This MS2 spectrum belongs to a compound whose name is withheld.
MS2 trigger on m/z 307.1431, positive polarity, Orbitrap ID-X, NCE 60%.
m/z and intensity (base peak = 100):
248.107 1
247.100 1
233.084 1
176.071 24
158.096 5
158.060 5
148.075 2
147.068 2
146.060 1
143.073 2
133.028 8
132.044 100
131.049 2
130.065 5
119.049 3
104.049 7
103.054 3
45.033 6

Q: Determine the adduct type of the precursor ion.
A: [M+H]+
Q: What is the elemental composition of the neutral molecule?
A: C19H18N2O2
Q: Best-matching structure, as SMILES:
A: Cn1cc(C2c3ccccc3C(=O)N2CCO)c2ccccc21
